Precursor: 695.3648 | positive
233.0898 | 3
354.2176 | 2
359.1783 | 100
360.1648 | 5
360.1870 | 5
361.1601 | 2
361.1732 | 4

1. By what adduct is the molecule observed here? [2M+Na]+
2. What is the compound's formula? C18H28N2O2S
3. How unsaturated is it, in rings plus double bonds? 6
4. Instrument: Bruker timsTOF Pro 2
5. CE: 40 eV
6. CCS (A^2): 264.7
